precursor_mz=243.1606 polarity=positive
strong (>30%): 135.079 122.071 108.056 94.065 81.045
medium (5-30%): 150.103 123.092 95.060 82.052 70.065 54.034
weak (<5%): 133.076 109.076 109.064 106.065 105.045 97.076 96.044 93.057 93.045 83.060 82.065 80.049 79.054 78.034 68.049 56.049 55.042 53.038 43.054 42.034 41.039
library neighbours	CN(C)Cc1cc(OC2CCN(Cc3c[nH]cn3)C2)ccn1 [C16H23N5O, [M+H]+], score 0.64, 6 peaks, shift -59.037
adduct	[M]+
formula	C14H19N4+
fragments	122.071 C6H8N3+; 108.056 C5H6N3+; 94.065 C6H8N+
class	Pyrimidines and pyrimidine derivatives
smiles	n1cc(C[n+]2ccccc2C)c(N)nc1CCC
name	amprolium
instrument	Orbitrap ID-X
collision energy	60% (normalized)
